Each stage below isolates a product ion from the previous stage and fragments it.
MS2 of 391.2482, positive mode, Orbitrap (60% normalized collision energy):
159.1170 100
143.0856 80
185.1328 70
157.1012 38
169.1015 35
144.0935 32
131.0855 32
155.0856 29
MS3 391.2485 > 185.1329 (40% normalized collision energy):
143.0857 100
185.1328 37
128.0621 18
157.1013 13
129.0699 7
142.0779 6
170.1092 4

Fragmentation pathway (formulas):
C23H35O5+ -(C9H18O5)-> C14H17+
adduct: [M+H-H2O]+
formula: C23H36O6
class: Organic acids and derivatives > Hydroxy acids and derivatives > Medium-chain hydroxy acids and derivatives
smiles: CCC(C)C(=O)OC1CCC=C2C=CC(C)C(CCC(O)CC(O)CC(=O)O)C21
name: Mevinic acid
